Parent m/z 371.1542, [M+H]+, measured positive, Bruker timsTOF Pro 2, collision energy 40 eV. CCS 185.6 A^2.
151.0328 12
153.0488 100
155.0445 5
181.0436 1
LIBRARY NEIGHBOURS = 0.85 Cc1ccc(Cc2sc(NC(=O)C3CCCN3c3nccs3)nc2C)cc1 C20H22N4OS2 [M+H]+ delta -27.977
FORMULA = C19H22N4O2S
FRAGMENTS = 153.0488 C7H9N2S+; 151.0328 C7H7N2S+
GROUPS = amide; benzene ring; pyrrolidine; thiazole
SMILES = O=C(NC1CC1)c1cccc(CNC(=O)C2CCCN2c2nccs2)c1
